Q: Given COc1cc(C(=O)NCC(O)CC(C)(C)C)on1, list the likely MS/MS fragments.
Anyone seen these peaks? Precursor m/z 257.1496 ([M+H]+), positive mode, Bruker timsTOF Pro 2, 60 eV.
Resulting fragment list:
126.019,100;
70.030,12;
83.001,9;
68.997,6
CCS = 160.5
